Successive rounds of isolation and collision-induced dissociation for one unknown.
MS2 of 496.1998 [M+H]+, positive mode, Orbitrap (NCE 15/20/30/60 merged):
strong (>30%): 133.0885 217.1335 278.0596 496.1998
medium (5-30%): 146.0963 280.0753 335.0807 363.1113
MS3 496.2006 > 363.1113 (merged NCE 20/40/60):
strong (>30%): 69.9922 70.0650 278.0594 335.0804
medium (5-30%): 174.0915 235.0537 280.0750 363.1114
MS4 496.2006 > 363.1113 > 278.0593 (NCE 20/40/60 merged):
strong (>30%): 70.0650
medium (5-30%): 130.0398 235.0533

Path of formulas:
C25H30N5O4S+ -(C9H11N)-> C16H19N4O4S+ -(C4H7NO)-> C12H12N3O3S+
{"formula": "C25H29N5O4S", "smiles": "N1(S(=O)(=O)c2ccc(-c3nnc(C(=O)NCCCN4CCCc5ccccc54)o3)cc2)CCCC1"}
